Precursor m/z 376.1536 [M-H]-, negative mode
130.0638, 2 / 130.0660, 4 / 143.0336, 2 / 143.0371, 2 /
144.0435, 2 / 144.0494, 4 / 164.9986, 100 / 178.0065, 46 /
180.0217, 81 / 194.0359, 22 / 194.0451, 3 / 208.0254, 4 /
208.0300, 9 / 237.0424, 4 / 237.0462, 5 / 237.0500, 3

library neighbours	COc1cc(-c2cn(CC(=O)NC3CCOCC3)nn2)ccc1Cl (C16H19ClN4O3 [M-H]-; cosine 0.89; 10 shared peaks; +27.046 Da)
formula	C18H24ClN5O2
fragments	208.0300 C9H7ClN3O-, 194.0359 C11H4N3O-
smiles	CCN1CCC(NC(=O)Cn2cc(-c3ccc(Cl)c(OC)c3)nn2)CC1
instrument	Bruker timsTOF Pro 2
collision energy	40 eV
ccs	200.7
